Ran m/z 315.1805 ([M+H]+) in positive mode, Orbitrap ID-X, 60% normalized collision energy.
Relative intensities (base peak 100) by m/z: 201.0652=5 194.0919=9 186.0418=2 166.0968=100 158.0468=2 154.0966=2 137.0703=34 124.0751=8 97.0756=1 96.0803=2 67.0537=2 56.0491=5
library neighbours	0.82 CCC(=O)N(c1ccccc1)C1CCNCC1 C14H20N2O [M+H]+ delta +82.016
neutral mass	314.1743
candidate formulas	C12H23ClN8 (-0.6 ppm), C14H28F2O3S (+1.6 ppm), C17H22N4O2 (-3.3 ppm), C15H21F3N4 (+4.4 ppm); 16 CHNOPSFCl formulas within 5 ppm
formula	C17H22N4O2
fragments	194.0919 C9H12N3O2+, 166.0968 C8H12N3O+, 137.0703 C7H9N2O+
smiles	c1(N)nc(CC)c(C)c(=O)n1CC(=O)Nc1cccc(C)c1C
